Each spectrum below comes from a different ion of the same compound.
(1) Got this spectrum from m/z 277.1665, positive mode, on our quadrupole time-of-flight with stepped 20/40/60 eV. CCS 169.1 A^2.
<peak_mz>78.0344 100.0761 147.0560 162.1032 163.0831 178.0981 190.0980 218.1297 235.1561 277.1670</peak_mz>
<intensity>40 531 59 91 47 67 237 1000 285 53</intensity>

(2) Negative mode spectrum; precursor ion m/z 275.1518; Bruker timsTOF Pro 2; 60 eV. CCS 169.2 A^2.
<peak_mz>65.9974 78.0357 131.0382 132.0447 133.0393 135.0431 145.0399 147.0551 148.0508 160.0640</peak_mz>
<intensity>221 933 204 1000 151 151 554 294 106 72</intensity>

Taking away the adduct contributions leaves 276.1592 from 277.1665 as [M+H]+; 276.1591 from 275.1518 as [M-H]-.
{"formula": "C14H20N4O2", "fragments": "from the [M-H]- precursor, 148.0508 C7H6N3O-, 147.0551 C8H7N2O-, 145.0399 C8H5N2O-, 133.0393 C7H5N2O-, 132.0447 C8H6NO-", "name": "N-[3-(5-cyano-3,4-diethyl-6-oxo-1,6-dihydropyridazin-1-yl)propyl]acetamide", "smiles": "CCc1nn(CCCNC(C)=O)c(=O)c(C#N)c1CC"}
